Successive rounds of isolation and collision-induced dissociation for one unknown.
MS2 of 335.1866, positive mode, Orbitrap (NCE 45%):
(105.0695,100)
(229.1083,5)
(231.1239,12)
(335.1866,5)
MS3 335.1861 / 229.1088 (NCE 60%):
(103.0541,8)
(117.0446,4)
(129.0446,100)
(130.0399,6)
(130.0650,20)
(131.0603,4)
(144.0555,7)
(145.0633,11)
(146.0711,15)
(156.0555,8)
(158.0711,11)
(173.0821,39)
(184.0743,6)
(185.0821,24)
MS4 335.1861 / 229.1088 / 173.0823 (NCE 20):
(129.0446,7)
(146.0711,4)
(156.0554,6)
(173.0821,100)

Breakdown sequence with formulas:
C20H23N4O+, minus C8H10 gives C12H13N4O+, minus C3H4O gives C9H9N4+
Which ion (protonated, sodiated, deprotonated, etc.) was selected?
[M+H]+
So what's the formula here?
C20H22N4O
Predicted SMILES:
Cc1ccc(CNc2nnc(N3CCOCC3)c3ccccc23)cc1
Known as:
N-[(4-METHYLPHENYL)METHYL]-4-(MORPHOLIN-4-YL)PHTHALAZIN-1-AMINE
